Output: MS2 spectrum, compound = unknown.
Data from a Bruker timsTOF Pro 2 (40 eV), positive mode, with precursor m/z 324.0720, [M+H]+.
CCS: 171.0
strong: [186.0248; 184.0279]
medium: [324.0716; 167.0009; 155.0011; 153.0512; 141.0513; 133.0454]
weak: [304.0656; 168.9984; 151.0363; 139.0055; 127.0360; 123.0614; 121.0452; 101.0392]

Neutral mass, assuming [M+H]+: 324.0720 - 1.0073 = 323.0647 Da.
Mass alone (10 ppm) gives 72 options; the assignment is C15H12ClF2N3O, error +3.2 ppm, RDBE 10.
With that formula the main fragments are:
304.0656 C15H12ClFN3O+, loss of hydrogen fluoride (FH)
184.0279 C7H7ClN3O+, loss of C8H6F2
167.0009 C7H4ClN2O+, loss of C8H9F2N
155.0011 C6H4ClN2O+, loss of C9H9F2N
153.0512 C9H7F2+, loss of C6H6ClN3O
141.0513 C8H7F2+, loss of C7H6ClN3O
121.0452 C8H6F+, loss of C7H7ClFN3O
Q: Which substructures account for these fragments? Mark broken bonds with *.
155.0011 *c1ncc(C(N)=O)cc1Cl
153.0512 *CCc1c(F)ccc(F)c1C*
ID: NC(=O)c1cnc(N2CCc3c(F)ccc(F)c3C2)c(Cl)c1  FORMULA: C15H12ClF2N3O
